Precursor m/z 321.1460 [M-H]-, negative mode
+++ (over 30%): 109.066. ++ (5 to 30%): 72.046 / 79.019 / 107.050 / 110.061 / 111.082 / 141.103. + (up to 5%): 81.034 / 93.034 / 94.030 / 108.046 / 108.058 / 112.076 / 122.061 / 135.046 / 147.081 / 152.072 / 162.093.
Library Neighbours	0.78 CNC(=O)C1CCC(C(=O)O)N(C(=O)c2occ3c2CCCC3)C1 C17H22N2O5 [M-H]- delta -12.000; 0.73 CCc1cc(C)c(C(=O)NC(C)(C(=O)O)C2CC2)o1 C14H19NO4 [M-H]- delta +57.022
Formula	C16H22N2O5
Groups	carboxylic acid, amide, piperidine, furan
Smiles	CCc1oc(C(=O)N2CC(C(=O)NC)CCC2C(=O)O)cc1C
Instrument	Bruker timsTOF Pro 2
Collision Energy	60 eV
Ccs	179.5
